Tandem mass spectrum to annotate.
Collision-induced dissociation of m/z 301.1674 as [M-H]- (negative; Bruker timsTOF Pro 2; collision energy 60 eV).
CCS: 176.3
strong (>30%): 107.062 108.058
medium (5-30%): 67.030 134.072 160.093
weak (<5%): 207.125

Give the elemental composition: C16H22N4O2
What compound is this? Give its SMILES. Cc1nccc(NC2COCCC2NC(=O)C2CC=CC2)n1
